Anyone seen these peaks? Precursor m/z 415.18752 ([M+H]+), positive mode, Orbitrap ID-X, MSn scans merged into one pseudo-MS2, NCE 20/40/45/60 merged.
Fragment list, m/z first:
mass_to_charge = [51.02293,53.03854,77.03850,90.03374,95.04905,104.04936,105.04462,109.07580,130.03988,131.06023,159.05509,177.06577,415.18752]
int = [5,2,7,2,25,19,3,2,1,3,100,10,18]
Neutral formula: C23H22N6O2
SMILES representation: Cc1cc(NC(=O)c2nn(C)c3ccccc23)ccc1NC(=O)c1cnc2n1CCC2
